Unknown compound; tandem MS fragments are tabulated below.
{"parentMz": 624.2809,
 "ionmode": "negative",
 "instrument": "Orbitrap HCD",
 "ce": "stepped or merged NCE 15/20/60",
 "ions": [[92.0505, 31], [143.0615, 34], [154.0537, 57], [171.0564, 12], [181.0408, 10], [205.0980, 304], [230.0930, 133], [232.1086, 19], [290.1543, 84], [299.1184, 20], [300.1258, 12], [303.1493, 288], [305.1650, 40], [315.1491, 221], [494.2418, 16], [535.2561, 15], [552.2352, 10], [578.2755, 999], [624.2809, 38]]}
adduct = [M+HCOO]-
precursor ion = C35H38N5O6-
formula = C34H37N5O4
smiles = Cc1c(NC(=O)c2ccc(C(C)(C)C)cc2)cccc1-c1cn(C)c(=O)c(Nc2ccc(C(=O)N3CCOCC3)cc2)n1
